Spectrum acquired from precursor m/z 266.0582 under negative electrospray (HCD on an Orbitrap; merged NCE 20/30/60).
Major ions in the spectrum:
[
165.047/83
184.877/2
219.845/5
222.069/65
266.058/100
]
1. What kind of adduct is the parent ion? [M-H]-
2. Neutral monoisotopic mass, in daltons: 267.0662
3. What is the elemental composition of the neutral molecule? C13H14ClNO3
4. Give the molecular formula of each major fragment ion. 222.069 C12H13ClNO-, 165.047 C10H10Cl-
5. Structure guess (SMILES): CN1C(=O)CCC(C(=O)O)C1c1cccc(Cl)c1
6. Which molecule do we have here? 2-(3-chlorophenyl)-1-methyl-6-oxopiperidine-3-carboxylic acid
